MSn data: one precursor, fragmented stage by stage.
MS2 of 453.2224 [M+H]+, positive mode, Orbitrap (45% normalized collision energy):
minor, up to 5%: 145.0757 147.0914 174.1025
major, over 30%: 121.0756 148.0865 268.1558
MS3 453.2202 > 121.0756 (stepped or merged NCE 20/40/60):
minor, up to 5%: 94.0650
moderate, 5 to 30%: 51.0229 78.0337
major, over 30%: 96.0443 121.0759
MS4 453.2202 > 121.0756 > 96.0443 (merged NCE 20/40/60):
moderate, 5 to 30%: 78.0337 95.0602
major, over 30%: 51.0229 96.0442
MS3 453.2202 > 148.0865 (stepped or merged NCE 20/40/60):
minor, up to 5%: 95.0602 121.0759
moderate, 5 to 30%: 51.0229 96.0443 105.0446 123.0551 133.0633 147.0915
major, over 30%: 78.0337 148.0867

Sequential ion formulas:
C24H27F2N6O+ -(C17H18F2N4O)-> C7H9N2+
C24H27F2N6O+ -(C16H17F2N3O)-> C8H10N3+
Molecular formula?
C24H26F2N6O
Structure, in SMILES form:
CC(NC(=O)CCc1ccc(F)c(F)c1)c1cncc(N2CCN(c3ccccn3)CC2)n1
